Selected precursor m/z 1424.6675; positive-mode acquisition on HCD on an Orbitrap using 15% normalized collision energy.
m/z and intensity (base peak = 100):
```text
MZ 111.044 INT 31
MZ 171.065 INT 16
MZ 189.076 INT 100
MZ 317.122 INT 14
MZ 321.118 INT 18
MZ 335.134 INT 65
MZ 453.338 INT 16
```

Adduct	[M+NH4]+
Formula	C66H102O32
Class	Lipids and lipid-like molecules > Prenol lipids > Terpene glycosides
Np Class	Terpenoids; Triterpenoids; Oleanane triterpenoids
Groups	carboxylic acid; ester; aldehyde; alcohol; glycoside
Smiles	O(C(C)=O)C1C(C)OC(OC(=O)C23CCC(C)(C)CC2C2=CCC4C5(C)CCC(OC6OC(C(=O)O)C(O)C(O)C6OC6OC(CO)C(O)C(O)C6O)C(C)(C=O)C5CCC4(C)C2(C)CC3)C(OC2OC(C)C(OC3OCC(O)C(O)C3O)C(O)C2O)C1OC1OC(CO)C(O)C1O
Main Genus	Gypsophila
